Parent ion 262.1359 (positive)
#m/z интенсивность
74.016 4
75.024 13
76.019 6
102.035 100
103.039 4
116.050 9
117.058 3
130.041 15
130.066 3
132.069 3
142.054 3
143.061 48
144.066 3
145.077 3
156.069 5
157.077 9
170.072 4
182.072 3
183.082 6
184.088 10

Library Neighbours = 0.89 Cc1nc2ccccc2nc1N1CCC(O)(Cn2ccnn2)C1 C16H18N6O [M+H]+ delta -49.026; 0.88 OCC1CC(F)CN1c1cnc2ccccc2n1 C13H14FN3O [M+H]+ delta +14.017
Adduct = [M+H]+
Neutral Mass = 261.1277
Formula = C14H16FN3O
Smiles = c12ccccc1nc(N1CC(F)CC1CO)c(C)n2
Instrument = Bruker timsTOF Pro 2
Collision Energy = 60 eV
Ccs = 155.5
